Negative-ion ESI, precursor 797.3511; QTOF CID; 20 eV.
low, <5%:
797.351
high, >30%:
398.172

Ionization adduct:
[2M-H]-
Monoisotopic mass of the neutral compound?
399.1794
Formula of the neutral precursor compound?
C21H25N3O5
